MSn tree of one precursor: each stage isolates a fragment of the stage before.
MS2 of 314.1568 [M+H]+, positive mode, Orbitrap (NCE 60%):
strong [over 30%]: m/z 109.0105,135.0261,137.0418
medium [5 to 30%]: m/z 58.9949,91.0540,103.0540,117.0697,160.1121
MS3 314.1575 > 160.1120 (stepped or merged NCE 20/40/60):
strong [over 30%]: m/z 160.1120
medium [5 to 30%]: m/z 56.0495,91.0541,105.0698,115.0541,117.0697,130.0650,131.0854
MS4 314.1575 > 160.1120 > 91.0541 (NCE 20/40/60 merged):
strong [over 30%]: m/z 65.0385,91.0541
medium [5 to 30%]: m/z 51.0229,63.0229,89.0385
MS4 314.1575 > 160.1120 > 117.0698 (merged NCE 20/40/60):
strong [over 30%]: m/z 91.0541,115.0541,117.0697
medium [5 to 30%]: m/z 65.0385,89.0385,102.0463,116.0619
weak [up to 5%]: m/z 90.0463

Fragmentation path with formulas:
C19H24NOS+ -(C8H10OS)-> C11H14N+ -(C4H7N)-> C7H7+
C19H24NOS+ -(C8H10OS)-> C11H14N+ -(C2H5N)-> C9H9+
{"formula": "C19H23NOS", "smiles": "c1ccc(SCCOCCN2CCc3ccccc3C2)cc1"}
